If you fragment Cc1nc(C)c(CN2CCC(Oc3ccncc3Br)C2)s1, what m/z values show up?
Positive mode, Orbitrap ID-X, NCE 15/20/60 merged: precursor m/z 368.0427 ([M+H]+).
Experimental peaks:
Mass  Rel. Int.
126.0367  100
85.0102  20
243.0126  9
195.0947  6
368.0424  6
70.0647  5
173.9547  4
44.9791  3
298.9850  3
